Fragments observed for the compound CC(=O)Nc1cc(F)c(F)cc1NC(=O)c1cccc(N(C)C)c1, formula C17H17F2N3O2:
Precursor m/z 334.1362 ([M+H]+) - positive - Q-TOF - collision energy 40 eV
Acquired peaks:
77.0389 4 C6H5+
79.0546 5 C6H7+
91.0547 4 C7H7+
93.0700 3
105.0579 7 C7H7N+
118.0657 2
120.0811 100 C8H10N+
148.0761 59 C9H10NO+
Collision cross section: 170.7
